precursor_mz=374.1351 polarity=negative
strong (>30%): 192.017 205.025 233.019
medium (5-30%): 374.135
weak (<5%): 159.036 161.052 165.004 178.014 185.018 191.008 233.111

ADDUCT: [M-H]-
FORMULA: C19H22FN3O2S
SMILES: O=C(CSc1ncc(-c2ccc(F)cc2)[nH]1)N1CCOC2CCCCC21
INSTRUMENT: Bruker timsTOF Pro 2
COLLISION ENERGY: 20/40/60 eV combined
CCS: 189.1
